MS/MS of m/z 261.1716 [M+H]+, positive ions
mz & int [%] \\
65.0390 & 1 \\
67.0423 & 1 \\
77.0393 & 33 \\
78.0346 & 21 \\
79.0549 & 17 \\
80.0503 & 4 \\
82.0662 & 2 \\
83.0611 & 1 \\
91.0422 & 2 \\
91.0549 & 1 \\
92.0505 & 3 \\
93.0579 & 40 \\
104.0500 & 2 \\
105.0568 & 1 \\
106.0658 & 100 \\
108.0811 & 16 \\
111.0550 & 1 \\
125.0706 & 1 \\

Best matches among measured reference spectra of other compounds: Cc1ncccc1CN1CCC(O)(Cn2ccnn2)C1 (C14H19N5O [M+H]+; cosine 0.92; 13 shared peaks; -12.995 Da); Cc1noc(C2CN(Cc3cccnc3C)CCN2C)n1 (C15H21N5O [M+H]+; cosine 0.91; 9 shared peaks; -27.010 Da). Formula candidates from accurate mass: C14H20N4O (+2.4 ppm), C14H28S2 (+4.2 ppm), C7H17FN10 (+8.3 ppm); 8 CHNOPSFCl formulas within 10 ppm. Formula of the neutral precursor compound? C14H20N4O. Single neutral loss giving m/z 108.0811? C7H11N3O. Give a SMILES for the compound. Cc1ncccc1CN1CCC2C(C1)NC(=O)N2C. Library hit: (3aR,7aS)-1-methyl-5-[(2-methylpyridin-3-yl)methyl]-octahydro-1H-imidazo[4,5-c]pyridin-2-one. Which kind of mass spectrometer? Bruker timsTOF Pro 2. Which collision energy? 60 eV. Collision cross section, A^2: 155.2.
